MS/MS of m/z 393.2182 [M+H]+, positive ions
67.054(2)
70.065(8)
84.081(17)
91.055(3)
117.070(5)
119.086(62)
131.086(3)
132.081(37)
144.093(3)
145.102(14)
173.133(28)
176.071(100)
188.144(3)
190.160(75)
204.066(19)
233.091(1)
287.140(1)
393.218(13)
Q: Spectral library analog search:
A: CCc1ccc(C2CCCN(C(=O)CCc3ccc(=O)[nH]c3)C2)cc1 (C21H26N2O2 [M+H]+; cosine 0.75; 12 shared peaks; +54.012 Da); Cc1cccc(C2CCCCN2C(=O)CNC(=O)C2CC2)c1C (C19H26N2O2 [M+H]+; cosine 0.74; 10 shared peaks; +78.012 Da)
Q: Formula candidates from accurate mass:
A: C24H28N2O3 (+2.4 ppm), C21H32ClF3O (+3.9 ppm), C16H33ClN6OS (-4.0 ppm); 63 CHNOPSFCl formulas within 10 ppm
Q: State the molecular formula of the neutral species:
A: C24H28N2O3
Q: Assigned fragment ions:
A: 204.066 C11H10NO3+, 190.160 C13H20N+, 176.071 C10H10NO2+, 173.133 C13H17+, 145.102 C11H13+, 132.081 C9H10N+, 119.086 C9H11+, 84.081 C5H10N+
Q: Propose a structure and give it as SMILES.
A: CCc1ccc(C2CCCN(C(=O)Cc3ccc(N4CCOC4=O)cc3)C2)cc1
Q: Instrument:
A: Bruker timsTOF Pro 2
Q: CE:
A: 40 eV
Q: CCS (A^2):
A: 205.0
